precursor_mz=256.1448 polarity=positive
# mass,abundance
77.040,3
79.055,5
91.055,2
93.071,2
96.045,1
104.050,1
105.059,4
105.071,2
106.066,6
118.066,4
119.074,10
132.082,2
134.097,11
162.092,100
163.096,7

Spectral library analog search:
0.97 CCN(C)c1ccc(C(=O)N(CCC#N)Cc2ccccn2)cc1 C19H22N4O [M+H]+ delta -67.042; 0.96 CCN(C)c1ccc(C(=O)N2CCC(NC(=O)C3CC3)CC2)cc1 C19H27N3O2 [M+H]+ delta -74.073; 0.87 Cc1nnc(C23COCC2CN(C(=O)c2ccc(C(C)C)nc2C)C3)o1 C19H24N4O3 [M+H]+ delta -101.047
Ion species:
[M+H]+
What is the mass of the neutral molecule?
255.1372
What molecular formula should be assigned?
C15H17N3O
Class-specific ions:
77.040 = phenyl
In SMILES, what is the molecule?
CCN(C)c1ccc(C(=O)Nc2cccnc2)cc1
Which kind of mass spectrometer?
Bruker timsTOF Pro 2
Energy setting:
40 eV
CCS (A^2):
167.4
